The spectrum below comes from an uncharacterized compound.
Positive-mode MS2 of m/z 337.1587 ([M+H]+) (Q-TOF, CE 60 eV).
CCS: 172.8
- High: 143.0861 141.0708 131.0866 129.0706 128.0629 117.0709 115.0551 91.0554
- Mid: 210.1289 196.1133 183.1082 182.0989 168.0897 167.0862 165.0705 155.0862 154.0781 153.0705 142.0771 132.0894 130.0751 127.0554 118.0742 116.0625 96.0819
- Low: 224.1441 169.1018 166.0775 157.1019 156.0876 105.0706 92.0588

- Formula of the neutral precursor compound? C17H24N2O3S
- Assigned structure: C1CCN(C(=O)CS(=O)(=O)NC)C1C1CCCc2ccccc21
